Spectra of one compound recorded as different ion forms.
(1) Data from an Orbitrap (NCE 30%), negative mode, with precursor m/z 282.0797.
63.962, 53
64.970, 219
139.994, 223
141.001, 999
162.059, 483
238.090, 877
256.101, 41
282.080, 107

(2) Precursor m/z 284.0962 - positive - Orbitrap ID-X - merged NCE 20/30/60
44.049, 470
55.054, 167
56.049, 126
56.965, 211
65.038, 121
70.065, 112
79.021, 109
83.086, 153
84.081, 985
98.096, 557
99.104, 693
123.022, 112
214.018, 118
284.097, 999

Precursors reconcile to 283.0870 from 282.0797 as [M-H]-; 283.0889 from 284.0962 as [M+H]+.
{"formula": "C13H17NO4S", "fragments": "from the [M+H]+ precursor, 99.104 C6H13N+; 83.086 C6H11+; 56.049 C3H6N+; 55.054 C4H7+; 44.049 C2H6N+", "smiles": "O=S(=O)(c1ccc(C(=O)O)cc1)N1CCCC(C)C1"}
